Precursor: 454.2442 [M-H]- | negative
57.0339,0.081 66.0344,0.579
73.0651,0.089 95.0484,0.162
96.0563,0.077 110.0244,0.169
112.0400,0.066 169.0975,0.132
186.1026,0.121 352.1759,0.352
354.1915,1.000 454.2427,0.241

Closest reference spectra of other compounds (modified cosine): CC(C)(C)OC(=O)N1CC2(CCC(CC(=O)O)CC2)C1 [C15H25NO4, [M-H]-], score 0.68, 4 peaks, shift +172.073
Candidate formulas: C22H32F3N5O2 (+1.5 ppm), C19H39ClFN5O2S (+3.9 ppm), C24H33N5O4 (-3.9 ppm); 46 CHNOPSFCl formulas within 5 ppm
Neutral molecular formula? C24H33N5O4
Give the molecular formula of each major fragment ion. 354.1915 C19H24N5O2-, 352.1759 C19H22N5O2-, 66.0344 C4H4N-
Annotation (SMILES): Cc1cc(N2CCN(C3CC(C(=O)O)N(C(=O)OC(C)(C)C)C3)CC2)n(-c2ccccc2)n1
Which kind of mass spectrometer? Orbitrap ID-X, MSn scans merged into one pseudo-MS2
CE: merged NCE 20/30/40/60
